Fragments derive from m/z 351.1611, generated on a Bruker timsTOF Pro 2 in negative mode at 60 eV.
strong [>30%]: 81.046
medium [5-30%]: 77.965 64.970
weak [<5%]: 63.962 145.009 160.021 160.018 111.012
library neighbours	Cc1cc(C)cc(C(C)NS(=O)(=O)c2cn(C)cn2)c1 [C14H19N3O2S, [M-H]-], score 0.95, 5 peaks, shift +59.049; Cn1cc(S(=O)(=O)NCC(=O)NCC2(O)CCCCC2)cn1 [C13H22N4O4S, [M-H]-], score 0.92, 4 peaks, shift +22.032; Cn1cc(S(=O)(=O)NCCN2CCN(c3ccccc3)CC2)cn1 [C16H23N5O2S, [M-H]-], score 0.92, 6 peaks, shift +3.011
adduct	[M-H]-
formula	C15H24N6O2S
smiles	CN1CCCC(CNS(=O)(=O)c2cnn(C)c2)C1c1ccnn1C
